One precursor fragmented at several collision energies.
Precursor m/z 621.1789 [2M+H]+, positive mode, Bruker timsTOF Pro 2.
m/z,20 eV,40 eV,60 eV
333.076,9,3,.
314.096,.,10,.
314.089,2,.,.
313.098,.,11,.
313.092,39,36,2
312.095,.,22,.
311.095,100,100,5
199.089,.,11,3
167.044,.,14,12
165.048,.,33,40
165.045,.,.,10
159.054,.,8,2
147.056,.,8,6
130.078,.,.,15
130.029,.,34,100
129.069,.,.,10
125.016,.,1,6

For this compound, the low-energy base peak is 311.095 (C18H16ClN2O+) and the high-energy base peak is 130.029 (C8H4NO+).
Question: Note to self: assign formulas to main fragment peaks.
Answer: 311.095 C18H16ClN2O+; 165.048 C10H10Cl+; 130.078 C10H10+; 130.029 C8H4NO+; 129.069 C10H9+
Question: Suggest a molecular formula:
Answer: C18H15ClN2O
Question: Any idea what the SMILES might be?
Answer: c1(C(=O)N2CCCC2c2ccc(Cl)cc2)cccc(C#N)c1
Question: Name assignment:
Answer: 3-[2-(4-chlorophenyl)pyrrolidine-1-carbonyl]benzonitrile
